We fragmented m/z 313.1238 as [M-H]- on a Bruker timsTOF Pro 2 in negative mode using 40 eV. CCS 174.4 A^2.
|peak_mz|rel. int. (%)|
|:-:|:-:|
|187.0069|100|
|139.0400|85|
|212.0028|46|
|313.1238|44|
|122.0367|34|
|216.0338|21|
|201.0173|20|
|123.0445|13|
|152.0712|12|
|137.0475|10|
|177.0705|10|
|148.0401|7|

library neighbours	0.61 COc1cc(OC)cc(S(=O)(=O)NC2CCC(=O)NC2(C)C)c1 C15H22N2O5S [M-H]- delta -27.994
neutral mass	314.1300
candidate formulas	C13H27ClO4S (-2.5 ppm), C14H22N2O4S (+3.3 ppm), C11H26N2O4S2 (-7.4 ppm), C9H20F2N6O2S (-8.2 ppm); 48 CHNOPSFCl formulas within 10 ppm
formula	C14H22N2O4S
name	3,5-dimethoxy-N-(2-methylpiperidin-3-yl)benzene-1-sulfonamide
smiles	COc1cc(OC)cc(S(=O)(=O)NC2CCCNC2C)c1
